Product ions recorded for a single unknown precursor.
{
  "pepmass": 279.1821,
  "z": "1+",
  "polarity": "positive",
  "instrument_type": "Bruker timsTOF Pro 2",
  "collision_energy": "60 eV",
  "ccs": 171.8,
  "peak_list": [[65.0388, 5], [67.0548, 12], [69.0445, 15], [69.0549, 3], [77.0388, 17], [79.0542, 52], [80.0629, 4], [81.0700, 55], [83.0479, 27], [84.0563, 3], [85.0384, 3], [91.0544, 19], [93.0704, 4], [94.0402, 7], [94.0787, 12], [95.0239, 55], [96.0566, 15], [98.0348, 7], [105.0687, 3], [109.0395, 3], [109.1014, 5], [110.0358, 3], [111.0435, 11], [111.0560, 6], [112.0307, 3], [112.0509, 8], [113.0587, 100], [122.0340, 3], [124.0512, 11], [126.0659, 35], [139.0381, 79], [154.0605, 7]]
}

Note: [M+H]+ assumed; M = 279.1821 - 1.0073 = 278.1748 Da.
10 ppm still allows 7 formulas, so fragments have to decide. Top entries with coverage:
C14H22N4O2 +2.0 ppm, 99%
C11H23FN4O3 -2.1 ppm, 43%
C12H27N2O3P -4.0 ppm, 46%
C13H27ClN2O2 -4.6 ppm, 16%
C9H23ClN8 +5.0 ppm, 52%
For C14H22N4O2, m/z 111.0560 corresponds to C5H7N2O+; C9H23ClN8 offers no such fragment.
Result: C14H22N4O2 explains the most MS/MS signal at +2.0 ppm, RDBE 6.
Fragment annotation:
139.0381 C5H5N3O2+, loss of C9H18N
126.0659 C5H8N3O+, loss of C9H15NO
95.0239 C4H3N2O+, loss of C10H20N2O
81.0700 C6H9+, loss of C8H14N4O2
79.0542 C6H7+, loss of C8H16N4O2
Output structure COc1nn(C)cc1NC(=O)NCC1CCC=CCC1, formula C14H22N4O2.
